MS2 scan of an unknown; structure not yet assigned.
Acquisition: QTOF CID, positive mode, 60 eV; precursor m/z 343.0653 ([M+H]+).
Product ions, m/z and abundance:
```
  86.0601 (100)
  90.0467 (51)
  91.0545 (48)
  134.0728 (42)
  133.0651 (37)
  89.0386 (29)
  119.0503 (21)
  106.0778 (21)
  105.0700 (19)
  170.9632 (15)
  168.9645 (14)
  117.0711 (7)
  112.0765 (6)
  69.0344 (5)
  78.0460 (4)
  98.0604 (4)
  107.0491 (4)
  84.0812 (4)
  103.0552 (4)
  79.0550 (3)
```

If [M+H]+ is correct, the neutral compound is 343.0653 - 1.0073 = 342.0580 Da.
Elemental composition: C14H19BrN2O3, +0.3 ppm, RDBE 6.
MS2 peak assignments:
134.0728 C9H10O+, loss of C5H10BrN2O2
133.0651 C9H9O+, loss of C5H11BrN2O2
106.0778 C8H10+, loss of C6H10BrN2O3
91.0545 C7H7+, loss of C7H13BrN2O3
90.0467 C7H6+, loss of C7H14BrN2O3
89.0386 C7H5+, loss of C7H15BrN2O3
86.0601 C4H8NO+, loss of C10H12BrNO2
Fragment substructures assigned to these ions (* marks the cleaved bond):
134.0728 *c1cc(C)ccc1OC(*)C
133.0651 *c1cc(C)ccc1OC(*)C
91.0545 *c1ccc(C)cc1*
90.0467 *c1ccc(C)cc1*
The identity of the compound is NC(=O)CCCNC(=O)C(C)Oc1ccc(C)cc1Br, formula C14H19BrN2O3.
